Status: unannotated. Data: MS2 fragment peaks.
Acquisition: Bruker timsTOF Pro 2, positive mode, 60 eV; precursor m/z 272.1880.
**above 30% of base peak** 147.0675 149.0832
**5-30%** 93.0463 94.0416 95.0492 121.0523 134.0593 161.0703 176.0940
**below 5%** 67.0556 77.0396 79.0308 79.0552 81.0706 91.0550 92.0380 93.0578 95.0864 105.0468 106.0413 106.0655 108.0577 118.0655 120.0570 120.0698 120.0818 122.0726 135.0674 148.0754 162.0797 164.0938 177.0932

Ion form [M+H]+; neutral M computed as 272.1880 - 1.0073 = 271.1807.
With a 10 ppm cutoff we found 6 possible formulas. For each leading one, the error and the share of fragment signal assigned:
C12H22FN5O -0.4 ppm, 26%
C15H21N5 +3.8 ppm, 99%
C12H25N5S -8.6 ppm, 24%
C14H25NO4 +8.7 ppm, 82%
m/z 162.0797: C7H8N5+ (C15H21N5); unassigned (C14H25NO4).
Best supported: C15H21N5, mass error +3.8 ppm, RDBE 8.
Which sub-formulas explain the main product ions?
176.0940 C8H10N5+, loss of C7H12
149.0832 C7H9N4+, loss of C8H13N
147.0675 C7H7N4+, loss of C8H15N
134.0593 C6H6N4+, loss of C9H16N
121.0523 C5H5N4+, loss of C10H17N
Likely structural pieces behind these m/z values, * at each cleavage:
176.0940 *CNc1ccc2nnc(CC)n2n1
149.0832 *c1ccc2nnc(CC)n2n1
147.0675 *c1ccc2nnc(CC)n2n1
134.0593 *Cc1nnc2ccc(*)nn12
All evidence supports C15H21N5 with the connectivity CCc1nnc2ccc(NCCC3=CCCCC3)nn12.
